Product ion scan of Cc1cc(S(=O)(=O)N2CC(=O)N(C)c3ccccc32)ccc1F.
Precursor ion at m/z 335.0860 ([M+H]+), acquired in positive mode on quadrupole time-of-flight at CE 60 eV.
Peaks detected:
mz: 65.0389; 77.0391; 91.0548; 92.0498; 106.0658; 118.0529; 119.0603; 129.0446; 131.0605; 132.0685; 133.0765; 145.0770; 147.0558; 161.0712
Intensity: 8; 3; 4; 53; 4; 20; 10; 3; 3; 4; 100; 7; 3; 38
label: -; C6H5+; -; C6H6N+; -; C7H6N2+; C7H7N2+; C8H5N2+; C8H7N2+; C8H8N2+; C8H9N2+; -; C8H7N2O+; C9H9N2O+
